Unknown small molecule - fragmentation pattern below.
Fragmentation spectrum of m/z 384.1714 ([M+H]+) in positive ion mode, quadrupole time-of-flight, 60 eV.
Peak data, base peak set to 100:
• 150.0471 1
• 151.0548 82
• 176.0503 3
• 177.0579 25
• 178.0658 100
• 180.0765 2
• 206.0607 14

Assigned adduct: [M+H]+. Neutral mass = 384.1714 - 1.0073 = 383.1641 Da.
83 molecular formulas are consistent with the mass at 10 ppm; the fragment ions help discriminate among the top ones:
C21H22FN3O3 -1.0 ppm, 99%
C24H21N3O2 +1.9 ppm, 99%
C22H26NO3P -2.4 ppm, 99%
Rather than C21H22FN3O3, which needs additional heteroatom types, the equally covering C24H21N3O2 is selected (+1.9 ppm, RDBE 16).
Interpretation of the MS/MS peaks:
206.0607 C14H8NO+, loss of C10H14N2O
178.0658 C13H8N+, loss of C11H14N2O2
177.0579 C13H7N+, loss of C11H15N2O2
176.0503 C13H6N+, loss of C11H16N2O2
151.0548 C12H7+, loss of C12H15N3O2
Structural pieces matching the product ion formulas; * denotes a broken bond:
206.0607 *C(=O)c1ccccc1-c1ccccc1C#N
178.0658 *c1ccccc1-c1ccccc1C#N
177.0579 *c1ccccc1-c1ccccc1C#N
176.0503 *c1ccccc1-c1ccccc1C#N
Matched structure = 2'-cyano-N-(3-methyl-4-propanamidophenyl)-[1,1'-biphenyl]-2-carboxamide, C24H21N3O2, CCC(=O)Nc1ccc(NC(=O)c2ccccc2-c2ccccc2C#N)cc1C
